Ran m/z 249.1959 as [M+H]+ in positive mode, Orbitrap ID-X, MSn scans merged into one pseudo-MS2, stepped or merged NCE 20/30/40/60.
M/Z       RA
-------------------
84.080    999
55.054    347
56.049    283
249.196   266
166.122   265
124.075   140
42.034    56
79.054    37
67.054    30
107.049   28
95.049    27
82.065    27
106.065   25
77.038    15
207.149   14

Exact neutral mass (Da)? 248.1889. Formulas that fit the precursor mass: C15H24N2O (-1.0 ppm). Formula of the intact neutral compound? C15H24N2O. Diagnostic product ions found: 84.080 = tetrahydropyridinium (piperidine type). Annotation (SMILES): Cc1cc(N)c(OC(C)C)cc1C1CCNCC1. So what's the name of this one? 2-isopropoxy-5-methyl-4-(piperidin-4-yl)aniline.
